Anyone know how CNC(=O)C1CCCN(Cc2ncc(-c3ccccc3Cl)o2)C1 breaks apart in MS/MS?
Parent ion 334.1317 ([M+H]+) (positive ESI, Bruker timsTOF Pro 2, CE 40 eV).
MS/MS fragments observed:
strong (>30%): 112.0760 155.1186
medium (5-30%): 84.0808 137.0159
weak (<5%): 96.0807 124.0760 192.0214
Collision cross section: 179.7
